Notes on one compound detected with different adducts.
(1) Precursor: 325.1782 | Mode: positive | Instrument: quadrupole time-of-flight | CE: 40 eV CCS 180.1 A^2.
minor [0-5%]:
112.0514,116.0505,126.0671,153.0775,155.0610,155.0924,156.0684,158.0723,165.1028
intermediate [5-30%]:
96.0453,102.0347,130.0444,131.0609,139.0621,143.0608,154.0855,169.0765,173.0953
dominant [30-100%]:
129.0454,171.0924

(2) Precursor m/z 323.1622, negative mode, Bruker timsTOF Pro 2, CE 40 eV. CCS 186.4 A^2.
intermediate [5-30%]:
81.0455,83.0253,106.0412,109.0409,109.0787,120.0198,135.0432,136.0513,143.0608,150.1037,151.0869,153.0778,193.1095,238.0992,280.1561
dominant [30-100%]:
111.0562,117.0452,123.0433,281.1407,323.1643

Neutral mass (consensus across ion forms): 324.1709 from 325.1782 as [M+H]+, 324.1695 from 323.1622 as [M-H]-
FORMULA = C17H20N6O
FRAGMENTS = from the [M-H]- precursor, 281.1407 C16H17N4O-, 153.0778 C6H9N4O-, 120.0198 C5H2N3O-, 117.0452 C7H5N2-, 111.0562 C5H7N2O-
SMILES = CN(Cc1cc(=O)[nH]c(N)n1)C1CCN(c2ccc(C#N)cc2)C1
NAME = 4-(3-{[(2-amino-6-oxo-1,6-dihydropyrimidin-4-yl)methyl](methyl)amino}pyrrolidin-1-yl)benzonitrile
